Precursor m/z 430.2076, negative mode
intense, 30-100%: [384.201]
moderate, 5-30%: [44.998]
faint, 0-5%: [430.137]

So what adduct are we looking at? [M+HCOO]-. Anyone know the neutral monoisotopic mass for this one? 385.2089. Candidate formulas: C18H26F3N5O (+1.2 ppm), C12H31N7O5S (-3.5 ppm), C17H31ClF3N3O (-3.6 ppm), C21H25F2N5 (+4.1 ppm), C23H31NO2S (+4.8 ppm); 27 CHNOPSFCl formulas within 5 ppm. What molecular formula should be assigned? C18H26F3N5O. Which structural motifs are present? amide, tertiary amine, piperidine, pyrimidine, trifluoromethyl. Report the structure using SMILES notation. O=C(CN1CCC(Nc2cc(C(F)(F)F)ncn2)CC1)N1CCCCCC1. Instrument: Orbitrap ID-X. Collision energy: 15% (normalized).
